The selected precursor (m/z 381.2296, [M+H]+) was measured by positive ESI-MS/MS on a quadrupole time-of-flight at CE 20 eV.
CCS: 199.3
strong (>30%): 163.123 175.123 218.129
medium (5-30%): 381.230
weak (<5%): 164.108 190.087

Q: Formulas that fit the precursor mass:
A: C22H28N4O2 (+2.9 ppm), C12H26F2N10O2 (+3.9 ppm), C14H32N6O4S (+4.6 ppm); 43 CHNOPSFCl formulas within 10 ppm
Q: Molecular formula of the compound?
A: C22H28N4O2
Q: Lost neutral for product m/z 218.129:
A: C10H13NO
Q: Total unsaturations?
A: 11
Q: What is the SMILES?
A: COC1(c2ccccc2)CN(C(=O)NCc2ccc(C)nc2N2CCCC2)C1
